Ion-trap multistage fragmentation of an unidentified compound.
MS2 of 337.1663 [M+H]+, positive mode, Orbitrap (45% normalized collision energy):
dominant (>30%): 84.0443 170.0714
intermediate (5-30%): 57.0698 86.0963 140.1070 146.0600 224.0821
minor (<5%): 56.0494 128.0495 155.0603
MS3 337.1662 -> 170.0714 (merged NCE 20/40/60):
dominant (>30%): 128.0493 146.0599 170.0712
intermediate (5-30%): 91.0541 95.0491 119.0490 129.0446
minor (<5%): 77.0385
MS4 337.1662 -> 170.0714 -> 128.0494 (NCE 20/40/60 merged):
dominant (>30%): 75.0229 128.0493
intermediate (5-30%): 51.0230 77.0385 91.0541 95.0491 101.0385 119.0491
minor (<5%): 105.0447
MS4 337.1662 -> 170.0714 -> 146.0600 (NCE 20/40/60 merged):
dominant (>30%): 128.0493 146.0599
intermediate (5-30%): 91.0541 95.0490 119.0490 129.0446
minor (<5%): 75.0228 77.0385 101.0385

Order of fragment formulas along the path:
C19H21N4O2+ -(C9H13NO2)-> C10H8N3+ -(CH2N2)-> C9H6N+
1. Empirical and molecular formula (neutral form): C19H20N4O2
2. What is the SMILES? CC(C)CN1CC(c2nc(-c3nccc4ccccc34)no2)CC1=O
